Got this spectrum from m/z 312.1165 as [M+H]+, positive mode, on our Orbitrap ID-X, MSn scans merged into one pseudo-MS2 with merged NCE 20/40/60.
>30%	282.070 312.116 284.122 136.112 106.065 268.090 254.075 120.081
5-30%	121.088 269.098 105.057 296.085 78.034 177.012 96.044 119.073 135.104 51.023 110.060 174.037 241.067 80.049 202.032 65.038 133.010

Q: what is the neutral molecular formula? C17H17N3OS. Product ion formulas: 284.122 C16H18N3S+, 282.070 C15H12N3OS+, 268.090 C15H14N3S+, 254.075 C14H12N3S+, 136.112 C9H14N+. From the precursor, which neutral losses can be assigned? CO (carbon monoxide) to 284.122. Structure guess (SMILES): CC(C)(C)c1cc(C(=O)Nc2nc3ccccc3s2)ccn1.
